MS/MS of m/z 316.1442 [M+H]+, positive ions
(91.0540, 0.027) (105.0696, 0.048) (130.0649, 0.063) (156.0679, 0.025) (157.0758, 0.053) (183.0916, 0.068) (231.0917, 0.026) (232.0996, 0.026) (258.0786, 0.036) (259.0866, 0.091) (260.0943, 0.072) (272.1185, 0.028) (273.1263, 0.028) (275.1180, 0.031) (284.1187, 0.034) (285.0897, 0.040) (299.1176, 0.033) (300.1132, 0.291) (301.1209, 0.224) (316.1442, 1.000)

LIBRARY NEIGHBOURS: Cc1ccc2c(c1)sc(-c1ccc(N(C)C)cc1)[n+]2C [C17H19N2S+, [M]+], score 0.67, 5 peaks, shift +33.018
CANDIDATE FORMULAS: C20H17N3O (-0.8 ppm), C12H27ClNO4P (+1.0 ppm), C14H22ClF4N (-2.4 ppm), C15H17F4N3 (+3.4 ppm), C13H14FN9 (+4.1 ppm); 19 CHNOPSFCl formulas within 5 ppm
FORMULA: C20H17N3O
FRAGMENTS: 301.1209 C19H15N3O+, 300.1132 C19H14N3O+, 299.1176 C20H15N2O+, 285.0897 C18H11N3O+, 284.1187 C19H14N3+
NEUTRAL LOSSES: CH3 (a methyl radical) to 301.1209; H3N (ammonia) to 299.1176; CH4O (methanol) to 284.1187
SMILES: COc1ccccc1-c1ccnc2c(-c3ccccc3)c(C)nn12
INSTRUMENT: Orbitrap ID-X, MSn scans merged into one pseudo-MS2
COLLISION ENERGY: stepped or merged NCE 20/40/45/60
